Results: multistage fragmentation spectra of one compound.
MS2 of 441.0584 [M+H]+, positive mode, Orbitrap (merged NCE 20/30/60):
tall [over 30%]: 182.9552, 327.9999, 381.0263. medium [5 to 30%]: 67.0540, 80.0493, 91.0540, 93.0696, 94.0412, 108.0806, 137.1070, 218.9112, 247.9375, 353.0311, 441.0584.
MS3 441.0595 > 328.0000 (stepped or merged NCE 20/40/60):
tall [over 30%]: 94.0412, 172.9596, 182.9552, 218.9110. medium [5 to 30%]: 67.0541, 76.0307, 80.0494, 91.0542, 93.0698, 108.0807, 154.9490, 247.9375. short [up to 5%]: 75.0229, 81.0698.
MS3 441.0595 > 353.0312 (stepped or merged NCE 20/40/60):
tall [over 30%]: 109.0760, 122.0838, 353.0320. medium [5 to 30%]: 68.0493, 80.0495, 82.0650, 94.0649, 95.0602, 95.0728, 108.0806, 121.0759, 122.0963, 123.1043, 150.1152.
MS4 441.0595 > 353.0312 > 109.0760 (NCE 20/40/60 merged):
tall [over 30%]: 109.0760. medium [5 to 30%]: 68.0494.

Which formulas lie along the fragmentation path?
C17H22BrN4O3S+ -(C4H7N3O)-> C13H15BrNO2S+
Question: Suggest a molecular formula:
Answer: C17H21BrN4O3S
Question: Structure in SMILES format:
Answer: COCc1cn(C2CC3CCC(C2)N3S(=O)(=O)c2ccccc2Br)nn1
